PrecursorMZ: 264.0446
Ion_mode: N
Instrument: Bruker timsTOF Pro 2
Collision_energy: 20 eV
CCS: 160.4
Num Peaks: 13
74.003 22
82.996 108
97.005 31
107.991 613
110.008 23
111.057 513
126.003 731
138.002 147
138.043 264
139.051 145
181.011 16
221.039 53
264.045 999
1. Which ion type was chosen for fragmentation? [M-H]-
2. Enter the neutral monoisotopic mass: 265.0521
3. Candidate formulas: C11H11N3O3S (-0.9 ppm), C14H7F4N (+1.6 ppm), C9H5F2N7O (-1.8 ppm), C7H14ClF2NO5 (-3.7 ppm), C16H8FNO2 (-7.7 ppm); 34 CHNOPSFCl formulas within 10 ppm
4. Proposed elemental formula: C11H11N3O3S
5. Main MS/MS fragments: 97.005 C3HN2O2-, 82.996 C4H3S-
6. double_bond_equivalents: 8
7. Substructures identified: amide; thiophene
8. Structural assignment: C=CCNC(=O)Cn1nc(-c2cccs2)oc1=O
